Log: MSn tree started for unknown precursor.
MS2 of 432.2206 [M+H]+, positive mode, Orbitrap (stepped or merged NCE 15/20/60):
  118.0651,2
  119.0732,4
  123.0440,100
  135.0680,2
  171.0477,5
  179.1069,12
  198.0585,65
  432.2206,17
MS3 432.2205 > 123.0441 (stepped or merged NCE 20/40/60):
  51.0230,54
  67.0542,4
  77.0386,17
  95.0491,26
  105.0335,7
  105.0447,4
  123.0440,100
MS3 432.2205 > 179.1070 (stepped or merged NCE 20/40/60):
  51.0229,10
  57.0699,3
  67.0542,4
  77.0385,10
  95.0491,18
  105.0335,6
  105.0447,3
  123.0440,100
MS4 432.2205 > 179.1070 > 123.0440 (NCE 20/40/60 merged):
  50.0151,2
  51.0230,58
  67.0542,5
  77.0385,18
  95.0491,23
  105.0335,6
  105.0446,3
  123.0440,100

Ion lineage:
C24H34NO4S+ -(C17H27NO2S)-> C7H7O2+
C24H34NO4S+ -(C13H19NO2S)-> C11H15O2+ -(C4H8)-> C7H7O2+
1. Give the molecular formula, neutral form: C24H33NO4S
2. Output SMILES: c1cc(S(C)(=O)=O)cc2c1CN(C(C)(C)CCc1ccc(O)c(OC(C)(C)C)c1)C2
